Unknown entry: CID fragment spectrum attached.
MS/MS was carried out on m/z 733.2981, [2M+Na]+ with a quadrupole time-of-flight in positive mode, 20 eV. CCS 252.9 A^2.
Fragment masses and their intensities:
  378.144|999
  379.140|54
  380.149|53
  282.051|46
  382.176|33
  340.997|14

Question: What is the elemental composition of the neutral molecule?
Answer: C19H21N3O4
Question: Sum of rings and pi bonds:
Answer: 11
Question: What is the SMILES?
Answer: COc1ncccc1CNC(=O)C1CCCN1C(=O)c1ccccc1O
Question: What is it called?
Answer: 1-(2-hydroxybenzoyl)-N-[(2-methoxypyridin-3-yl)methyl]pyrrolidine-2-carboxamide
